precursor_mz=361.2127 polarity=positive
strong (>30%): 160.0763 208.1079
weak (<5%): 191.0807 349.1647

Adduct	[M+H]+
Candidate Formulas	C20H28N2O4 (+1.4 ppm), C19H33ClO4 (-3.6 ppm), C15H29ClN6O2 (+3.8 ppm), C19H31F2O2P (+6.8 ppm), C17H29F5O2 (-9.3 ppm); 40 CHNOPSFCl formulas within 10 ppm
Formula	C20H28N2O4
Fragments	191.0807 C10H11N2O2+; 160.0763 C10H10NO+
Smiles	Cc1ccc(NC(=O)CC2(C(=O)O)CCCCCC2)c(C(=O)N(C)C)c1
Instrument	Bruker timsTOF Pro 2
Collision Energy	20 eV
Ccs	198.7
